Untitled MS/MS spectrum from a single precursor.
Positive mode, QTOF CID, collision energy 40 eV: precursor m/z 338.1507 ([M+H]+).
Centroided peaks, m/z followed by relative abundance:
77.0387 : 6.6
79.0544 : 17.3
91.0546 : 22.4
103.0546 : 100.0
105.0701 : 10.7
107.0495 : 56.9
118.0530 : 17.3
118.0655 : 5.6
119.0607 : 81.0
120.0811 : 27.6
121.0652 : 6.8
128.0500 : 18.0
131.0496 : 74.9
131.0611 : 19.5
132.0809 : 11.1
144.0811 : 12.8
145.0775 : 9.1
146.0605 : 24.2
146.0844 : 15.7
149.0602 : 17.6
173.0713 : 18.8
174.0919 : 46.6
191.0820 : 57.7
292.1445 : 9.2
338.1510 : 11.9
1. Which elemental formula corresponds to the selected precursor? C19H20N3O3+
2. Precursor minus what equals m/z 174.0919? C8H8N2O2
3. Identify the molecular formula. C19H19N3O3
4. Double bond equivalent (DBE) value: 12
5. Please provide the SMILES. O=C(CCn1cnc2ccccc21)NC(Cc1ccccc1)C(=O)O
